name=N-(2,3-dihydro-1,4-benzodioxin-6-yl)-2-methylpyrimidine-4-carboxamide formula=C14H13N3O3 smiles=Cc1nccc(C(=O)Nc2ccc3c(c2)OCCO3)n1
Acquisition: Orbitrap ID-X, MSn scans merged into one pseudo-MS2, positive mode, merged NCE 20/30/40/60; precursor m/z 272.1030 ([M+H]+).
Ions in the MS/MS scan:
42.0339:8 51.0229:6 52.0182:8 55.0178:7 66.0338:10 79.0178:7 93.0447:51 95.0365:6 107.0127:45 153.0546:9 163.0502:13 175.0503:6 214.0499:15 231.0766:29 254.0925:100 272.1034:25
